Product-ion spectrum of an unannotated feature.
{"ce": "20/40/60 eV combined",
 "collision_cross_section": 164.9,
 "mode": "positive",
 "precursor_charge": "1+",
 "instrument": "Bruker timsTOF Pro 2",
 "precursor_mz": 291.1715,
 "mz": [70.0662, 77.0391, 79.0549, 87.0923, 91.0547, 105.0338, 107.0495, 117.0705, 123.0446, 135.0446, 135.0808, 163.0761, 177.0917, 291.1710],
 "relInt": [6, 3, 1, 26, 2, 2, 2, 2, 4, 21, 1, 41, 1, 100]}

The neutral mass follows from [M+H]+ as 291.1715 - 1.0073 = 290.1642 Da.
Of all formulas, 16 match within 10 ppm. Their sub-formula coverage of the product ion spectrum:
C16H22N2O3 +4.1 ppm, 95%
C10H23N6O2P +7.6 ppm, 37%
C9H19FN8O2 +9.4 ppm, 73%
The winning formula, C16H22N2O3, shows a +4.1 ppm deviation and RDBE 7.
MS2 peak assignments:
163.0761 C10H11O2+, loss of C6H12N2O
135.0446 C8H7O2+, loss of C8H16N2O
123.0446 C7H7O2+, loss of C9H16N2O
87.0923 C4H11N2+, loss of C12H12O3
70.0662 C4H8N+, loss of C12H15NO3; pyrrolinium (proline/pyrrolidine immonium)
With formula C16H22N2O3, the structure that explains the spectrum is NC1CCN(C(=O)CCc2ccc3c(c2)OCCCO3)C1.
